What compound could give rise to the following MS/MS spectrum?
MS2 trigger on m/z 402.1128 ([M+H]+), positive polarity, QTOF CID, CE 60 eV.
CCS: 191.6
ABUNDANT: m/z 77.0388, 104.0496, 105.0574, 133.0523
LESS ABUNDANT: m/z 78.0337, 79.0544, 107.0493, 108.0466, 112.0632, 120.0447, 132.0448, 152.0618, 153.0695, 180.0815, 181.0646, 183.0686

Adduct [M+H]+ -> M = 402.1128 - 1.0073 = 401.1055 Da
Accurate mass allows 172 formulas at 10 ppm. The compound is C19H19N3O5S (+2.4 ppm, 12 rings plus double bonds).
Here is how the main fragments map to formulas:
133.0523 C8H7NO+, loss of C11H13N2O4S
132.0448 C8H6NO+, loss of C11H14N2O4S
120.0447 C7H6NO+, loss of C12H14N2O4S
107.0493 C7H7O+, loss of C12H13N3O4S
105.0574 C7H7N+, loss of C12H13N2O5S
104.0496 C7H6N+, loss of C12H14N2O5S
79.0544 C6H7+, loss of C13H13N3O5S
78.0337 C5H4N+, loss of C14H16N2O5S
77.0388 C6H5+, loss of C13H15N3O5S; phenyl
Annotated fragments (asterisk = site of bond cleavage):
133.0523 *CC(=O)Nc1ccc(*)cc1
132.0448 *CC(=O)Nc1ccc(*)cc1
120.0447 *C(=O)Nc1ccc(*)cc1
107.0493 *COc1ccccc1
ID: Cc1noc(NS(=O)(=O)c2ccc(NC(=O)COc3ccccc3)cc2)c1C  FORMULA: C19H19N3O5S
